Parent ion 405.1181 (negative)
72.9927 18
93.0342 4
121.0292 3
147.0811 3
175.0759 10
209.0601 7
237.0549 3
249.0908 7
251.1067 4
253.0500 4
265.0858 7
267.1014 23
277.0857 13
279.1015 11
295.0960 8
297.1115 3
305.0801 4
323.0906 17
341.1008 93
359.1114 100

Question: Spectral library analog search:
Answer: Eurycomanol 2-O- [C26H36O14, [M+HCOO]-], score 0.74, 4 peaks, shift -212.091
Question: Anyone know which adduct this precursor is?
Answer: [M+HCOO]-
Question: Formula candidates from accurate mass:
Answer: C8H13F5N10O (+1.4 ppm), C13H13FN10O2 (-2.2 ppm), C12H25FN2O5S2 (+2.8 ppm), C19H20O7 (-2.8 ppm), C17H20ClF3N2O (-4.8 ppm); 52 CHNOPSFCl formulas within 5 ppm
Question: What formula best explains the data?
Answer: C19H20O7
Question: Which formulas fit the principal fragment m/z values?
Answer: 359.1114 C19H19O7-; 341.1008 C19H17O6-; 323.0906 C19H15O5-; 277.0857 C18H13O3-; 267.1014 C17H15O3-
Question: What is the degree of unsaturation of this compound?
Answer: 10
Question: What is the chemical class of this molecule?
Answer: Tetralins
Question: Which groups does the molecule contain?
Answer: ketone; phenol; alcohol; benzene ring; epoxide
Question: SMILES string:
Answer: CC1CC(=O)C2C(O)(C1)CC(O)C13OC21C(=O)c1cccc(O)c1C3O
Question: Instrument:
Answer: Orbitrap ID-X
Question: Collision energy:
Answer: NCE 15/20/60 merged
